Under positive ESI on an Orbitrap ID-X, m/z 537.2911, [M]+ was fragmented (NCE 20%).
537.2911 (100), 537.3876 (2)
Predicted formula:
C36H42O2P+
